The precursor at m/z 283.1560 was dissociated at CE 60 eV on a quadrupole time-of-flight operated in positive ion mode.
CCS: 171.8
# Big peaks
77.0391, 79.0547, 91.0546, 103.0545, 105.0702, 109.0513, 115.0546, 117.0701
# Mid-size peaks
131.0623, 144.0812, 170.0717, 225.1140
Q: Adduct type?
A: [M+H]+
Q: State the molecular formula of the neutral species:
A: C16H18N4O
Q: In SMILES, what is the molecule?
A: Cc1cc(Oc2cc(C(C)C)ccc2C)n2ncnc2n1
